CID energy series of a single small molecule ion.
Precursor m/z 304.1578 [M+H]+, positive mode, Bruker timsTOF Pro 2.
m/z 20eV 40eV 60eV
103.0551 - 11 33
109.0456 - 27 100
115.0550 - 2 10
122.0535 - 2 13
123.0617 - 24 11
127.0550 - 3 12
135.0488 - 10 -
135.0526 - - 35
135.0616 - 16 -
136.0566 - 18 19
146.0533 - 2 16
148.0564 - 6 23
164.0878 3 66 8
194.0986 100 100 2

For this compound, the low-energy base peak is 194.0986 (C11H13FNO+) and the high-energy base peak is 109.0456 (C7H6F+).
Fragments: 194.0986 C11H13FNO+; 164.0878 C10H11FN+; 148.0564 C9H7FN+; 146.0533 C10H7F+; 136.0566 C8H7FN+; 135.0616 C9H8F+; 127.0550 C7H8FO+; 123.0617 C8H8F+
Formula: C15H18FN5O
Smiles: Fc1ccc(C2CN(Cc3nnnn3C3CC3)CCO2)cc1
